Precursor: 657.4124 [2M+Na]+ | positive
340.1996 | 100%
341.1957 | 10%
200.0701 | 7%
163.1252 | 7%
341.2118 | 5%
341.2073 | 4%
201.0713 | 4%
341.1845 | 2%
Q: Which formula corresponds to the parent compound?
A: C18H27N3O2
Q: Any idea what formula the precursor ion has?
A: C36H54N6NaO4+
Q: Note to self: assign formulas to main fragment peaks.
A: 340.1996 C18H27N3NaO2+, 200.0701 C12H10NO2+
Q: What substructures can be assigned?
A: methoxy, tertiary amine, urea, benzene ring, piperidine, piperazine
Q: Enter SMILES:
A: c1ccc(CCNC(=O)N2CCN3CCCCC3C2)c(OC)c1
Q: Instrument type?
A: Bruker timsTOF Pro 2
Q: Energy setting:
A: 60 eV
Q: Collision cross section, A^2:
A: 258.1
